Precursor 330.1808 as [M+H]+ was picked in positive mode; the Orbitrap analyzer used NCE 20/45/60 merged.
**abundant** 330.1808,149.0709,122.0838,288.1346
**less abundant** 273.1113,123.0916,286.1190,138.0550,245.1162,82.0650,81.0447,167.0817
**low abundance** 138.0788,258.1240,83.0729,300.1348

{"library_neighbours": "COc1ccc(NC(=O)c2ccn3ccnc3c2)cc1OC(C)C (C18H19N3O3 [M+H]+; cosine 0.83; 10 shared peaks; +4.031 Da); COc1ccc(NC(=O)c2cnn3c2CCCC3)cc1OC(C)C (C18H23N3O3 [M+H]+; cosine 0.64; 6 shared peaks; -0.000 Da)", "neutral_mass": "329.1739", "candidate_formulas": "C15H27ClF3NO (+0.6 ppm), C16H25F2N3S (-0.6 ppm), C18H23N3O3 (-1.3 ppm), C13H24ClN7O (+1.3 ppm); 18 CHNOPSFCl formulas within 5 ppm", "formula": "C18H23N3O3", "groups": "amide, methoxy, benzene ring, imidazole", "smiles": "COc1ccc(NC(=O)c2cnc3n2CCCC3)cc1OC(C)C"}
